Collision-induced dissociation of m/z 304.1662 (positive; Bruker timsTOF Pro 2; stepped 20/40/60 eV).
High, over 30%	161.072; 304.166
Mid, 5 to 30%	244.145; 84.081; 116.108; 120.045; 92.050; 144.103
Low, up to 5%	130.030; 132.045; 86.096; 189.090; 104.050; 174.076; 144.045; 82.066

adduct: [M+H]+
formula: C16H21N3O3
smiles: COC(=O)C(NCc1nc2ccccc2c(=O)n1C)C(C)C
